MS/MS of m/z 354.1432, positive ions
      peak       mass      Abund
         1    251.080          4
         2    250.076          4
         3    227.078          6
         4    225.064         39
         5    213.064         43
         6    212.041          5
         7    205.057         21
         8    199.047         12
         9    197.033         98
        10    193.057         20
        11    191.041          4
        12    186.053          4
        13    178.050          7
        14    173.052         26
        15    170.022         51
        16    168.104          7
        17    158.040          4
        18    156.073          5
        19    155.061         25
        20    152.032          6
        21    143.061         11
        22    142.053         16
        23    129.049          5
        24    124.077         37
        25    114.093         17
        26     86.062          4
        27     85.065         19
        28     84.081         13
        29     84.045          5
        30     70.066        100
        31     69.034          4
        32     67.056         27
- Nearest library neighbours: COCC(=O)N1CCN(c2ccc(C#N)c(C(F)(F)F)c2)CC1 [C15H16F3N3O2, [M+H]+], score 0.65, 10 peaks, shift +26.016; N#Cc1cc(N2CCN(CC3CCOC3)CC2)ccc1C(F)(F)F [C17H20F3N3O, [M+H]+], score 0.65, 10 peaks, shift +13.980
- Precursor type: [M+H]+
- Which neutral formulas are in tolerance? C8H20F4N7O2P (+2.0 ppm), C17H18F3N3O2 (+2.3 ppm), C12H19ClF3N7 (+4.7 ppm), C10H23F3N3O5P (+9.0 ppm); 68 CHNOPSFCl formulas within 10 ppm
- Molecular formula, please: C17H18F3N3O2
- Fragment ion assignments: 225.064 C11H8F3N2+, 213.064 C10H8F3N2+, 205.057 C11H7F2N2+, 197.033 C9H4F3N2+, 170.022 C8H3F3N+, 155.061 C10H7N2+, 70.066 C4H8N+, 67.056 C5H7+
- In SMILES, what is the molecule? N#Cc1ccc(NC2CCN(C3CCOCC3)C2=O)cc1C(F)(F)F
- Instrument: Bruker timsTOF Pro 2
- Which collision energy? 60 eV
- Collision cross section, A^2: 178.9
